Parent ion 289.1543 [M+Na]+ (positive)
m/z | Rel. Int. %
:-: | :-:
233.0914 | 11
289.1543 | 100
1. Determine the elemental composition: C12H27O4P
2. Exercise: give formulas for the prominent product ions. 233.0914 C8H19NaO4P+
3. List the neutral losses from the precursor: C4H8 (butene) to 233.0914
4. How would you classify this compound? Organic acids and derivatives / Organic phosphoric acids and derivatives
5. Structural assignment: CCCCOP(=O)(OCCCC)OCCCC
6. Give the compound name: Tributyl phosphate
7. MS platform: Orbitrap ID-X
8. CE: NCE 20/30/60 merged
